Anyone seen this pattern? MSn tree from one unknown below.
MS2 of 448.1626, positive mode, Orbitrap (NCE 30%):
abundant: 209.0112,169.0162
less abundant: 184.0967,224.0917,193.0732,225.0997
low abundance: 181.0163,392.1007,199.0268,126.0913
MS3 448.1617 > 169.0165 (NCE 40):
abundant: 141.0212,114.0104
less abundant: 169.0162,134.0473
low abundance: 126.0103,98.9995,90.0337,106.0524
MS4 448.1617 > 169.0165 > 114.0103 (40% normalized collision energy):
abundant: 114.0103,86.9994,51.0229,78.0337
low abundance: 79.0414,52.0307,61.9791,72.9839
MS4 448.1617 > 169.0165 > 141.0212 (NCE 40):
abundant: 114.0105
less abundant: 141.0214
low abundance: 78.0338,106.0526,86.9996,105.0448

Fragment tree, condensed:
C22H27ClN3O5+ -(C15H21NO4)-> C7H6ClN2O+ -(C2HNO)-> C5H5ClN+
C22H27ClN3O5+ -(C15H21NO4)-> C7H6ClN2O+ -(CO)-> C6H6ClN2+
Fragmented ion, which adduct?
[M+H]+
Which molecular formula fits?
C22H26ClN3O5
Give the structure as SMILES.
COc1cc(NC(=O)Cn2c3ccc(Cl)cc3c(=O)n2C(C)(C)C)cc(OC)c1OC
